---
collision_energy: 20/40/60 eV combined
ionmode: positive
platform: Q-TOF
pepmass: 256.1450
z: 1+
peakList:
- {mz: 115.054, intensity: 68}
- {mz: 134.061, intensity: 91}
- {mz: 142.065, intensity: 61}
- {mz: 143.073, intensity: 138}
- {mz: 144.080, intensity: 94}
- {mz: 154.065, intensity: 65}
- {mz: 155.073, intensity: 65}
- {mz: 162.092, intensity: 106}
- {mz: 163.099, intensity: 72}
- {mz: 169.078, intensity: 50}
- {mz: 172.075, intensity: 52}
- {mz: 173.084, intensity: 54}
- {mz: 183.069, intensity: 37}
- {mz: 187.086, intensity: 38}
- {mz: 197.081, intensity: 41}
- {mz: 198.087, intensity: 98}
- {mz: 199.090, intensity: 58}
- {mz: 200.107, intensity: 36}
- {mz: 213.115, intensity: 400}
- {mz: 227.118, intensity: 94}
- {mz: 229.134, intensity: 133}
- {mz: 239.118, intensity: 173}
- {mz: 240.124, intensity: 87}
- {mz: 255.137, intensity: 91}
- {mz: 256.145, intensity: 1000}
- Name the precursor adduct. [M+H]+
- Write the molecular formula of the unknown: C15H17N3O
- Predicted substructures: aniline nitrogen; benzene ring; pyrimidine
- Which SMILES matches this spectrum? Cc1ccc2c(c1)OC(C)CN2Cc1cncnc1
